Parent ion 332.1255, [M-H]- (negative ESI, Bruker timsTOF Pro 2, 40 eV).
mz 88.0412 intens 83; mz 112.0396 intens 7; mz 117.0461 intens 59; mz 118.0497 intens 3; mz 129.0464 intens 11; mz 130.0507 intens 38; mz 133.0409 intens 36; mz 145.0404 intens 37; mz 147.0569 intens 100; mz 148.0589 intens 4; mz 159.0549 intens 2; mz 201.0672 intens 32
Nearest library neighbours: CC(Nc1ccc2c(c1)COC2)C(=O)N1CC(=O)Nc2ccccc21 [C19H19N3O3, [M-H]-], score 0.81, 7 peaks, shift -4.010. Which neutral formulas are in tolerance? C16H19N3O5 (+0.9 ppm), C16H28ClNS2 (-7.2 ppm), C9H24N3O8P (+8.0 ppm), C15H20N5O2P (-8.1 ppm); 55 CHNOPSFCl formulas within 10 ppm. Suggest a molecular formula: C16H19N3O5. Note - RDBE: 9. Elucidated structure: CC(=O)NC(C)C(=O)OC(C)C(=O)N1CC(=O)Nc2ccccc21.
